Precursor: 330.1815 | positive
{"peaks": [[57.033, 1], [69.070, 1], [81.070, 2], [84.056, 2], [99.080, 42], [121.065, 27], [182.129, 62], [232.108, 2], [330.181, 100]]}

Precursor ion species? [M+H]+
Mass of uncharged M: 329.1739
Give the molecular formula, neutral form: C18H23N3O3
Rings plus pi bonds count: 9
Predicted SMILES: COc1ccccc1CC(=O)Nc1cnn(CC2CCOCC2)c1
Instrument: Orbitrap ID-X
Collision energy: 20% (normalized)
